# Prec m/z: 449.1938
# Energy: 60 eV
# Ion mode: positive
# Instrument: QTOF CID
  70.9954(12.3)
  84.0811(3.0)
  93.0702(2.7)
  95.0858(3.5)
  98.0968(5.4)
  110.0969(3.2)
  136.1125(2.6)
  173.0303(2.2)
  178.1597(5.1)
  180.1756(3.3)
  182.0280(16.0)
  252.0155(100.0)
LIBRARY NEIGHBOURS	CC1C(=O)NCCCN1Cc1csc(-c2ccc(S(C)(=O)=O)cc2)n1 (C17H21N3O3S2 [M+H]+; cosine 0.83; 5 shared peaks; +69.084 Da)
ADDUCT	[M+H]+
CANDIDATE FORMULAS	C23H32N2O3S2 (+2.4 ppm), C20H30F2N2O5S (+4.9 ppm), C13H25F5N10S (-8.8 ppm); 205 CHNOPSFCl formulas within 10 ppm
FORMULA	C23H32N2O3S2
FRAGMENTS	252.0155 C11H10NO2S2+; 180.1756 C12H22N+; 178.1597 C12H20N+; 98.0968 C6H12N+; 95.0858 C7H11+
SMILES	CC1CCC(O)C(C2CCCCN2Cc2csc(-c3ccc(S(C)(=O)=O)cc3)n2)C1
